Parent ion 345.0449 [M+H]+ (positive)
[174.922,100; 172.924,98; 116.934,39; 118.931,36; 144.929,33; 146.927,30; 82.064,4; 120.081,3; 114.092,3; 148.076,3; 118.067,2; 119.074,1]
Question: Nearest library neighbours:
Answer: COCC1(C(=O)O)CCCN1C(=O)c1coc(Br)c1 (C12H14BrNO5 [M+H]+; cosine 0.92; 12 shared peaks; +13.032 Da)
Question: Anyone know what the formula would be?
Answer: C13H17BrN2O4
Question: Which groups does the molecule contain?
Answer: amide, methoxy, pyrrolidine, furan, aryl bromide
Question: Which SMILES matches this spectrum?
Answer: CNC(=O)C1(COC)CCCN1C(=O)c1coc(Br)c1
Question: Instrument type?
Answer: Bruker timsTOF Pro 2
Question: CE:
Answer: 60 eV
Question: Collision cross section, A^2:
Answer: 166.4
